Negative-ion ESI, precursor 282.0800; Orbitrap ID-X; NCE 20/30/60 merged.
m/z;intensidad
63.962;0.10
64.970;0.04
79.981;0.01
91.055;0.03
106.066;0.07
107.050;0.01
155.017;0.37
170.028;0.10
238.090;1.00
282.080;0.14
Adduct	[M-H]-
Neutral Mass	283.0878
Formula	C13H17NO4S
Smiles	Cc1ccc(S(=O)(=O)N2CCCC(C(=O)O)C2)cc1
